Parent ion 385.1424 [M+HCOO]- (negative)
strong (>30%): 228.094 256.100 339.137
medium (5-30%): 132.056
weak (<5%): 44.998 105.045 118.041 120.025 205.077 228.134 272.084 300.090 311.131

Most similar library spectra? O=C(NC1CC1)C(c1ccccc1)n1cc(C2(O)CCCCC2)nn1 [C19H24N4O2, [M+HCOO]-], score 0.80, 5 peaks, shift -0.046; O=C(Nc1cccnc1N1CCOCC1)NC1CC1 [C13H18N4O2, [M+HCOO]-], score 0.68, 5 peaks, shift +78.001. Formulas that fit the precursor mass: C16H27ClF2OS (+0.8 ppm), C17H17FN6O (-1.7 ppm), C11H22ClF5N4 (-3.3 ppm), C12H20N8O2S (+3.5 ppm); 29 CHNOPSFCl formulas within 5 ppm. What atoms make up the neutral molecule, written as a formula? C17H17FN6O. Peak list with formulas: 339.137 C17H16FN6O-; 256.100 C13H11FN5-. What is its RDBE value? 12. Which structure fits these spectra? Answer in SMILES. Cn1cc(-c2cn(C(C(=O)NC3CC3)c3ccc(F)cc3)nn2)cn1. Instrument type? Orbitrap ID-X. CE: 15% (normalized).
